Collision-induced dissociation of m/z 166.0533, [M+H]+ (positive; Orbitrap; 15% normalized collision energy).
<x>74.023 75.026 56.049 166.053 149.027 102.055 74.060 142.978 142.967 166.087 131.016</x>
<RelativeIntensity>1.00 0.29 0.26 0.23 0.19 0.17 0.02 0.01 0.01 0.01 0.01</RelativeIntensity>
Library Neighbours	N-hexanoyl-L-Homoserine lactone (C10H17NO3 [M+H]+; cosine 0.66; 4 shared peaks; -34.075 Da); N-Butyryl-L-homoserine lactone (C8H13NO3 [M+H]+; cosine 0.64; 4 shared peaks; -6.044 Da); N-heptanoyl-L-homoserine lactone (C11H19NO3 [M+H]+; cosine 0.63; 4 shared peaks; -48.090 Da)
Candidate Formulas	C5H11NO3S (+0.4 ppm)
Formula	C5H11NO3S
Class	Carboxylic acids and derivatives / Amino acids, peptides, and analogues
Np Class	Amino acids and Peptides; Small peptides; Aminoacids
Groups	carboxylic acid; primary amine
Smiles	C[S+]([O-])CCC(N)C(=O)O
Main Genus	Bombyx
